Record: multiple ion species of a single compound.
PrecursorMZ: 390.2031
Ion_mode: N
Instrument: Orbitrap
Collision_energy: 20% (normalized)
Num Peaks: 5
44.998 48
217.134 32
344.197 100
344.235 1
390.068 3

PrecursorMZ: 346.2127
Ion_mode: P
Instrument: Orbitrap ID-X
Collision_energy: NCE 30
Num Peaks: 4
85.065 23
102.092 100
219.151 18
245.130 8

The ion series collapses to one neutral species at 345.2049 from 390.2031 as [M+HCOO]-, 345.2054 from 346.2127 as [M+H]+.
- Empirical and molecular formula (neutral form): C19H27N3O3
- Which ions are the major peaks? from the [M+HCOO]- precursor, 344.197 C19H26N3O3-, 217.134 C13H17N2O-
- SMILES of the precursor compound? CC(C)C(=O)N1CCCc2ccc(NC(=O)NCC3CCCO3)cc21
